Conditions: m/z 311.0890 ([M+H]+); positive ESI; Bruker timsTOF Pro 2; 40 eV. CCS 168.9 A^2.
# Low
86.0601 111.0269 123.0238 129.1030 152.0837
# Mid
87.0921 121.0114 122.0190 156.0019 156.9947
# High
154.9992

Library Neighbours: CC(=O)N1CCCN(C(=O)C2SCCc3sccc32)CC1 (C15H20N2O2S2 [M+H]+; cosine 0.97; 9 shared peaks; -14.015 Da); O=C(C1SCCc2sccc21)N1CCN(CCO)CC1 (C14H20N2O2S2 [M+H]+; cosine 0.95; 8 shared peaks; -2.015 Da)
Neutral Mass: 310.0810
Candidate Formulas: C8H15ClF4N4O2 (-0.8 ppm), C10H15FN2O8 (+1.5 ppm), C14H18N2O2S2 (+2.4 ppm); 64 CHNOPSFCl formulas within 10 ppm
Formula: C14H18N2O2S2
Rdbe: 7
Smiles: O=C(C1SCCc2sccc21)N1CCN(C(C)=O)CC1
Name: 1-(4-{4H,6H,7H-thieno[3,2-c]thiopyran-4-carbonyl}piperazin-1-yl)ethan-1-one
